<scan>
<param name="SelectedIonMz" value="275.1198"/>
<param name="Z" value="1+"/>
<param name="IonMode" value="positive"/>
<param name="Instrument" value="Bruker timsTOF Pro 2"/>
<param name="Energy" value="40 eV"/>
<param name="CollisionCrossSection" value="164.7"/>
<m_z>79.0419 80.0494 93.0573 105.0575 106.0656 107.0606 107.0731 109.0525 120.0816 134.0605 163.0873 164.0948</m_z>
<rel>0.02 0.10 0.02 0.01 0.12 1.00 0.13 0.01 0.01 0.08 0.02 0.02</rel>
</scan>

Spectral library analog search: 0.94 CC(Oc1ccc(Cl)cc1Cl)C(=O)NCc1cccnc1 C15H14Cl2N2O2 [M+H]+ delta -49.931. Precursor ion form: [M+H]+. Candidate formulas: C15H15FN2O2 (+2.8 ppm), C14H20ClFO2 (-3.9 ppm), C15H18N2OS (-5.3 ppm), C10H21F2O4P (-7.4 ppm); 24 CHNOPSFCl formulas within 10 ppm. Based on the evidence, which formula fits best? C15H15FN2O2. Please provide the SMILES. CC(Oc1ccc(F)cc1)C(=O)NCc1ccncc1. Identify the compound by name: 2-(4-fluorophenoxy)-N-[(pyridin-4-yl)methyl]propanamide.
